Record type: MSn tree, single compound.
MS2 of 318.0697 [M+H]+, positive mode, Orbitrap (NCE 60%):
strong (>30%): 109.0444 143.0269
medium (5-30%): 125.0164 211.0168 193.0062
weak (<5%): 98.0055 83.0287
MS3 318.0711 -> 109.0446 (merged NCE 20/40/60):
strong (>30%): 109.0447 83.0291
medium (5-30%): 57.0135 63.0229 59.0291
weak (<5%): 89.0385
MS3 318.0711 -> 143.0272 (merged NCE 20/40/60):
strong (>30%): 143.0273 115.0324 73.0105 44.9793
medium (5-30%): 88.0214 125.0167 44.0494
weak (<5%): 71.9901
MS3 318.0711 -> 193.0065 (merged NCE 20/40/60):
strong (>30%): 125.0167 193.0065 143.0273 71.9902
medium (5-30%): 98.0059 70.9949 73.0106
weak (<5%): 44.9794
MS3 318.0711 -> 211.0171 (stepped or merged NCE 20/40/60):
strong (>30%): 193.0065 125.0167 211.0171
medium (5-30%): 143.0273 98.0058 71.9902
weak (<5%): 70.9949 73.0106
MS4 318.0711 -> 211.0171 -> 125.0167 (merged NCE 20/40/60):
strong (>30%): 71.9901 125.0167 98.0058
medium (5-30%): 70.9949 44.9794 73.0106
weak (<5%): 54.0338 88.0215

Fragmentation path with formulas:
C15H13FN3O2S+ -(C8H7N3O2S)-> C7H6F+
C15H13FN3O2S+ -(C7H8FN)-> C8H5N2O2S+
What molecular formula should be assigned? C15H12FN3O2S. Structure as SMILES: O=c1c(C(=O)NCc2ccc(F)cc2)cnc2sc(C)cn12.
